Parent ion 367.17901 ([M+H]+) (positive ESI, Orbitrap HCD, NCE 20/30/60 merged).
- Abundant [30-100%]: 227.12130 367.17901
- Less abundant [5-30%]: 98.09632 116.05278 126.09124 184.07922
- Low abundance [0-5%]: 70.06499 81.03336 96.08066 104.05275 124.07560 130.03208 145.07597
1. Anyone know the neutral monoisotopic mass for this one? 366.1726
2. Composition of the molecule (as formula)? C17H26N4O3S
3. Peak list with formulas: 227.12130 C11H19N2OS+, 184.07922 C9H14NOS+, 98.09632 C6H12N+
4. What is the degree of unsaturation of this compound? 7
5. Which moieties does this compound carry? amide, tertiary amine, thioether, piperidine
6. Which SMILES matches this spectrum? O=C(C1CCCN(Cc2nnc(C3CCOC3)o2)C1)N1CCSCC1
